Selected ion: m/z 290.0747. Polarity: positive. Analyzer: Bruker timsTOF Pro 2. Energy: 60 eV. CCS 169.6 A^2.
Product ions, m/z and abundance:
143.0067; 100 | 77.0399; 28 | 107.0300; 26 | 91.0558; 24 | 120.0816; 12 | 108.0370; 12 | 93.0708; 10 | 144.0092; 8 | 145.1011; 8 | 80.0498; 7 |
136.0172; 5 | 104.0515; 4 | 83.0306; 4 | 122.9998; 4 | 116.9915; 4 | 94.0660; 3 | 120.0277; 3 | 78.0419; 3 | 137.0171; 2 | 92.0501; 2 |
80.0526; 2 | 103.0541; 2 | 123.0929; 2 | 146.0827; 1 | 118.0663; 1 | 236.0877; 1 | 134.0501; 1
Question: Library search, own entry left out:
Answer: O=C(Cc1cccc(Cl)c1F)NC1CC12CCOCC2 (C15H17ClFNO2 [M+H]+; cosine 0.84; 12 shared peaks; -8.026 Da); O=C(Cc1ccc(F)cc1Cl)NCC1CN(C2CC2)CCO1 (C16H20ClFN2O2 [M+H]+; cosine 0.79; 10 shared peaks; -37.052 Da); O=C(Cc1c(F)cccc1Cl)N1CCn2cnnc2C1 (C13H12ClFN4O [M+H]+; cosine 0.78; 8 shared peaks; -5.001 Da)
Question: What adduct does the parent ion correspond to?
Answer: [M+H-H2O]+
Question: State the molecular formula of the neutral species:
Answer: C16H15ClFNO2
Question: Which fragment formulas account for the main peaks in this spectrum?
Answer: 143.0067 C7H5ClF+; 122.9998 C7H4Cl+; 107.0300 C7H4F+
Question: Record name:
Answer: 2-(2-chloro-4-fluorophenyl)-N-[5-(hydroxymethyl)-2-methylphenyl]acetamide
Question: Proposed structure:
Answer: Cc1ccc(CO)cc1NC(=O)Cc1ccc(F)cc1Cl
